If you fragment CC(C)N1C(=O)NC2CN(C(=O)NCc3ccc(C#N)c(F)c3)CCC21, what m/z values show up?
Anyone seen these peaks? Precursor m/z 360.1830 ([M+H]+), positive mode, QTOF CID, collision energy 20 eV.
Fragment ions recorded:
m/z, intensità, assegnazione
98.097, 30, C6H12N+
123.056, 5, 
125.071, 10, C6H9N2O+
126.092, 10, C7H12NO+
142.097, 5, C6H12N3O+
168.078, 59, C7H10N3O2+
182.129, 5, 
184.145, 31, C9H18N3O+
210.124, 75, C10H16N3O2+
318.136, 6, C15H17FN5O2+
360.184, 100, C18H23FN5O2+
CCS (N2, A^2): 177.1
